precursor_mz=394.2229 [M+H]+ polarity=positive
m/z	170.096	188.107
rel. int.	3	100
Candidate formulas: C22H27N5O2 (-2.2 ppm), C13H29FN9O2P (-2.4 ppm), C17H33ClFN5S (+6.9 ppm), C18H33ClFN3O3 (-9.7 ppm); 45 CHNOPSFCl formulas within 10 ppm. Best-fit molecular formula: C22H27N5O2. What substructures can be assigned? amide, lactam, benzene ring, piperidine. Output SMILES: CC(NC(=O)C1CCN(c2cnccn2)CC1)c1ccc(N2CCCC2=O)cc1. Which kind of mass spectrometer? Bruker timsTOF Pro 2. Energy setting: 40 eV. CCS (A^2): 188.4.
